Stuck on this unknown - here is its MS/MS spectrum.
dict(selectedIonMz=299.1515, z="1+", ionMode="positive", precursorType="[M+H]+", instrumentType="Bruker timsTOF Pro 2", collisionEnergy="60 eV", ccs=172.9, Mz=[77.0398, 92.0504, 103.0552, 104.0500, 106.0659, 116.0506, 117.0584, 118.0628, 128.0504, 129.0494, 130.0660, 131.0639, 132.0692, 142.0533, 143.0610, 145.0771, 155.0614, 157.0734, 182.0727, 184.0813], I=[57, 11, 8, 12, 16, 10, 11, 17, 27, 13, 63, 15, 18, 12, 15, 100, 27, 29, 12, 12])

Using [M+H]+, the arithmetic 299.1515 - 1.0073 gives 298.1442 Da for M.
There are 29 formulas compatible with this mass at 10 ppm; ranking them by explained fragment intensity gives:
C16H18N4O2 +4.2 ppm, 92%
C9H15FN10O +9.4 ppm, 85%
C13H22N4O2S -7.1 ppm, 84%
Preferred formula C16H18N4O2 -- +4.2 ppm, RDBE 10, strongest fragment support.
Can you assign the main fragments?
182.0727 C11H8N3+, loss of C5H11NO2
155.0614 C10H7N2+, loss of C6H12N2O2
77.0398 C6H5+, loss of C10H14N4O2; phenyl
Cleavage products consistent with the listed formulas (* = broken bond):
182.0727 *c1c(C)c(C#N)nn1-c1ccccc1
155.0614 *c1nn(-c2ccccc2)c(*)c1C
77.0398 *c1ccccc1
Annotation: Cc1c(C#N)nn(-c2ccccc2)c1NC(=O)COC(C)C, C16H18N4O2
